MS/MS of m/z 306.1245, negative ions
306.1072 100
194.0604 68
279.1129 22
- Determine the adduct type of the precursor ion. [M-H]-
- Candidate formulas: C18H17N3O2 (-1.0 ppm), C15H21ClF3N (+1.0 ppm), C10H21N5O4S (+1.1 ppm), C13H17F4N3O (+3.3 ppm), C15H18FN3O3 (-4.7 ppm); 16 CHNOPSFCl formulas within 5 ppm
- Molecular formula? C18H17N3O2
- Fragment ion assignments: 279.1129 C17H15N2O2-; 194.0604 C13H8NO-
- Compute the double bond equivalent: 12
- Canonical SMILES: c1cccc(C#N)c1-c1ccccc1C(=O)NCCC(=O)NC
- Instrument: Orbitrap ID-X
- Which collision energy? 15% (normalized)
